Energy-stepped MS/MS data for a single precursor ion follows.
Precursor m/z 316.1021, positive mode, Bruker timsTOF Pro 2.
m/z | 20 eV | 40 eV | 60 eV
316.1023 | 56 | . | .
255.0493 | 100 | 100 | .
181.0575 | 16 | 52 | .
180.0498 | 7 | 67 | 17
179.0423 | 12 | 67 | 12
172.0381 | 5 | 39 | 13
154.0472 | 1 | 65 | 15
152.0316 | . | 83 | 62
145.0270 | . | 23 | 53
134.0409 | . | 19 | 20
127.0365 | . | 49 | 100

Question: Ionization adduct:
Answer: [M+H]+
Question: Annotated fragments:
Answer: 255.0493 C10H6F3N4O+; 145.0270 C7H4F3+
Question: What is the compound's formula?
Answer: C12H12F3N5O2
Question: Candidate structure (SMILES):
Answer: CCONC(=O)Nc1cn(-c2ccccc2C(F)(F)F)nn1
